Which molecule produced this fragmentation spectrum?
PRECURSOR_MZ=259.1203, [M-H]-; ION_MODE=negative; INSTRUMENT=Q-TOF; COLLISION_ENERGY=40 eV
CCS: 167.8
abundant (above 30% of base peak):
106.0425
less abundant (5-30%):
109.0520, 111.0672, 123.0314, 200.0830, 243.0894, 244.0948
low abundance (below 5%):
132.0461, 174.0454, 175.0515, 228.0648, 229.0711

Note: [M-H]- assumed; M = 259.1203 + 1.0073 = 260.1276 Da.
My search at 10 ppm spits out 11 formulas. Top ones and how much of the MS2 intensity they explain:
C13H16N4O2 +1.0 ppm, 100%
C10H17FN4O3 -3.4 ppm, 89%
C8H17ClN8 +4.3 ppm, 98%
C8H16F4N4O +6.0 ppm, 86%
Of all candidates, C13H16N4O2 explains the product ions best (+1.0 ppm, RDBE 8).
Identify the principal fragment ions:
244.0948 C12H12N4O2-, loss of a methyl radical (CH3)
243.0894 C12H11N4O2-, loss of CH4
228.0648 C11H8N4O2-, loss of C2H7
200.0830 C11H10N3O-, loss of C2H5NO
123.0314 C4H3N4O-, loss of C9H12O
111.0672 C4H7N4-, loss of C9H8O2
109.0520 C4H5N4-, loss of C9H10O2
These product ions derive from COc1cc(C(=O)Nc2nc(C)nn2C)ccc1C, molecular formula C13H16N4O2.
